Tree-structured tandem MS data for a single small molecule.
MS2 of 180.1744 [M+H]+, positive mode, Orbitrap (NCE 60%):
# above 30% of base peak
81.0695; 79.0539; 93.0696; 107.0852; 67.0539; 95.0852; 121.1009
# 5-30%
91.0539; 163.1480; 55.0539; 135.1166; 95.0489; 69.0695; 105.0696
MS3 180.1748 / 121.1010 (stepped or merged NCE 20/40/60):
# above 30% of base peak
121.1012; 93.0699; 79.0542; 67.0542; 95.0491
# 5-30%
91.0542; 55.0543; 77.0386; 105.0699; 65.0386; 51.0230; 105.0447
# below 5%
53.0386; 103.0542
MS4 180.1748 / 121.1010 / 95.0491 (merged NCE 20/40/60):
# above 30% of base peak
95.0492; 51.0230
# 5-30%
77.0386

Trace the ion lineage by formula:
C12H22N+, minus C3H9N gives C9H13+
Molecular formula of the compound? C12H21N
Candidate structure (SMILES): CC(N)C12CC3CC(CC(C3)C1)C2
Molecule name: rimantadine
